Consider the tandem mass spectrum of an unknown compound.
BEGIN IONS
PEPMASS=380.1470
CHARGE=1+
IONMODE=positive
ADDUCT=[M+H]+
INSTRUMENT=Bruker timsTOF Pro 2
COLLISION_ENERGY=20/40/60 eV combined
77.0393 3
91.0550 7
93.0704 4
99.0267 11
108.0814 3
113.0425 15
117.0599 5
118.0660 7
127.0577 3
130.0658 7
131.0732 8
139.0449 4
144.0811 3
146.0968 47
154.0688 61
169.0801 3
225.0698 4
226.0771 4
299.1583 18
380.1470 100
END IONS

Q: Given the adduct [M+H]+, what is the neutral mass? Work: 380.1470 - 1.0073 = 379.1397 Da.
A 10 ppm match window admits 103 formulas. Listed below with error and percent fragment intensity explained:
C15H26FN3O3S2 -0.6 ppm, 92%
C16H30NO3PS2 -2.0 ppm, 90%
C18H25N3O2S2 +2.4 ppm, 98%
C15H24ClF2N5S -3.1 ppm, 94%
C17H27ClFNO3S +3.4 ppm, 94%
C18H25N3O2S2 was retained as the molecular formula: +2.4 ppm, RDBE 8, best fragment agreement.
Subformula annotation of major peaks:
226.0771 C10H14N2O2S+, loss of C8H12NS
154.0688 C8H12NS+, loss of C10H14N2O2S
146.0968 C10H12N+, loss of C8H14N2O2S2
131.0732 C9H9N+, loss of C9H17N2O2S2
130.0658 C9H8N+, loss of C9H18N2O2S2
118.0660 C8H8N+, loss of C10H18N2O2S2
91.0550 C7H7+, loss of C11H19N3O2S2; benzyl/tropylium
Structural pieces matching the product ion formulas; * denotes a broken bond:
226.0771 *NS(=O)(=O)c1ccc2c(c1)N(C)CCC2
154.0688 *Cc1nc(C(C)(C)C)cs1
146.0968 *c1ccc2c(c1)N(C)CCC2
131.0732 *c1ccc2c(c1)N(*)CCC2
On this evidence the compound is N-[(4-tert-butyl-1,3-thiazol-2-yl)methyl]-1-methyl-1,2,3,4-tetrahydroquinoline-7-sulfonamide (C18H25N3O2S2), SMILES CN1CCCc2ccc(S(=O)(=O)NCc3nc(C(C)(C)C)cs3)cc21.
